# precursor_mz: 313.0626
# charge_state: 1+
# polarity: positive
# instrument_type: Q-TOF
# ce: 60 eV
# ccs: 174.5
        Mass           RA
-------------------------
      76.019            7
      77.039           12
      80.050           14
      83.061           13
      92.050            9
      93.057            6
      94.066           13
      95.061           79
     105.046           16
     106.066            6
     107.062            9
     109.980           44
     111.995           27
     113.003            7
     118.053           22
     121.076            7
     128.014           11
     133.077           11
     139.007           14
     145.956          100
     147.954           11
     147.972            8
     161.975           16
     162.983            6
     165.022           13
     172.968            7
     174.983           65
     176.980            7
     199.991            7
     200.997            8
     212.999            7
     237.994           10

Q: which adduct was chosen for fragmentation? [M+H]+. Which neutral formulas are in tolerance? C13H14Cl2N4O (+2.7 ppm), C16H12N2O3S (-4.9 ppm), C11H18ClO6P (+7.6 ppm), C9H14FN2O7P (+9.8 ppm); 77 CHNOPSFCl formulas within 10 ppm. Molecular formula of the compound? C13H14Cl2N4O. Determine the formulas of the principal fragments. 174.983 C6H5Cl2N2+, 145.956 C5H2Cl2N+, 95.061 C5H7N2+. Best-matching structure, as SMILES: Cn1cc(C2OCCC2Nc2ncc(Cl)cc2Cl)cn1. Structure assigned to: 3,5-dichloro-N-[(2R,3S)-2-(1-methyl-1H-pyrazol-4-yl)oxolan-3-yl]pyridin-2-amine.
